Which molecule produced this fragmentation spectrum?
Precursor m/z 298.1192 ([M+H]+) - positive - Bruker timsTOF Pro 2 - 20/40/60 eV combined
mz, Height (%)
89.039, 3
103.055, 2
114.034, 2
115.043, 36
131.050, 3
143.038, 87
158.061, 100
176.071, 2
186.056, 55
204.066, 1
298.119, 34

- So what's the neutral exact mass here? 297.1113
- Molecular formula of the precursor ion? C16H16N3O3+
- Major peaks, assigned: 186.056 C11H8NO2+; 158.061 C10H8NO+; 143.038 C9H5NO+
- Suggest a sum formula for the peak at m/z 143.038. C9H5NO+
- Identify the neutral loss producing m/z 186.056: C5H8N2O
- Formula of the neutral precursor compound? C16H15N3O3
- how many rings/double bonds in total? 11
- What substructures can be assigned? amide; alcohol; methoxy; nitrile; benzene ring; pyridine
- Structure, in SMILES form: COc1nc(C(=O)N2CC(O)(CC#N)C2)cc2ccccc12
- Which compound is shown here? 2-[3-hydroxy-1-(1-methoxyisoquinoline-3-carbonyl)azetidin-3-yl]acetonitrile
